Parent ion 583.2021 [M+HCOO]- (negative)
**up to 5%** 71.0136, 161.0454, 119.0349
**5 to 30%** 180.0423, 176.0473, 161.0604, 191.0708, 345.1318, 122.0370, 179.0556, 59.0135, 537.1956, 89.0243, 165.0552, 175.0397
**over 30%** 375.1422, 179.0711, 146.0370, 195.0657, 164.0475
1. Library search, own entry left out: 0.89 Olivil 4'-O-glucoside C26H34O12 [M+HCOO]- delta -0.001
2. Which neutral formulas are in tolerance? C26H34O12 (-2.1 ppm), C15H30F4N10O5S (-3.4 ppm), C21H37ClFN6O3PS (-3.5 ppm), C38H31ClO (-4.5 ppm), C23H41Cl2N4O2PS (-4.8 ppm); 234 CHNOPSFCl formulas within 5 ppm
3. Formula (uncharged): C26H34O12
4. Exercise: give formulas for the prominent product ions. 375.1422 C20H23O7-, 195.0657 C10H11O4-, 179.0711 C10H11O3-, 164.0475 C9H8O3-, 146.0370 C9H6O2-
5. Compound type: Lignan glycosides
6. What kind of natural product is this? Shikimates and Phenylpropanoids > Lignans
7. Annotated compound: Olivil 4'-O-beta-D-glucopyranoside
8. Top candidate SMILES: C1(CO)C(c2ccc(OC3OC(CO)C(O)C(O)C3O)c(OC)c2)OCC1(O)Cc1ccc(O)c(OC)c1
9. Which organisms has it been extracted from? Eucommia ulmoides, Cerbera manghas
10. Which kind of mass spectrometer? Orbitrap ID-X
11. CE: NCE 15/20/60 merged
